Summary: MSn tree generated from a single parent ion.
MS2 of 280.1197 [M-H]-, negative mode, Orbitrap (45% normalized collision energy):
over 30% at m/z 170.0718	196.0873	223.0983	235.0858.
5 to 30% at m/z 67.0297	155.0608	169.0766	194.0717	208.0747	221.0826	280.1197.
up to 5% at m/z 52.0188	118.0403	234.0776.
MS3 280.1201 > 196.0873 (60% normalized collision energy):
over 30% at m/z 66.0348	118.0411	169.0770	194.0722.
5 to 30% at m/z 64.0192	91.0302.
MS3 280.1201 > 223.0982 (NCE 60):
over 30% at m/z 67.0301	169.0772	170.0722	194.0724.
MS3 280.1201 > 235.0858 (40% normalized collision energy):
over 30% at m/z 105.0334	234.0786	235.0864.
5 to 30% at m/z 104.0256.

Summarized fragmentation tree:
C15H14N5O- -(C2H3NO)-> C13H11N4-
C15H14N5O- -(C2H5O)-> C13H9N5-
1. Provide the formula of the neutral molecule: C15H15N5O
2. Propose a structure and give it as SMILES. OCCn1cc(Nc2ccnc(-c3ccccc3)n2)cn1
